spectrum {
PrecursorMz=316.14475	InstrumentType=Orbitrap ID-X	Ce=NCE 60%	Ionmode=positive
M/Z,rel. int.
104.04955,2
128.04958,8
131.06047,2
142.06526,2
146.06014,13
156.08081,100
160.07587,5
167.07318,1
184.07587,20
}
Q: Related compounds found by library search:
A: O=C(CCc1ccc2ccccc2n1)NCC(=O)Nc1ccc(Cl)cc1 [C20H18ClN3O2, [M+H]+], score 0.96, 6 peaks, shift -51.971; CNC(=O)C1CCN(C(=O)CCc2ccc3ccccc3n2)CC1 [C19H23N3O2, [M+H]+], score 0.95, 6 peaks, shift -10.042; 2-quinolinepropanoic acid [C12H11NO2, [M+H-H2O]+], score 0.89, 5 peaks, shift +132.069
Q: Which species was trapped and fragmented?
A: [M+H]+
Q: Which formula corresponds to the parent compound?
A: C20H17N3O
Q: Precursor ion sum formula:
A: C20H18N3O+
Q: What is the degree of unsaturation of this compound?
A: 14
Q: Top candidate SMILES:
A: O=C(CCc1ccc2ccccc2n1)Nc1cccc2cc[nH]c12
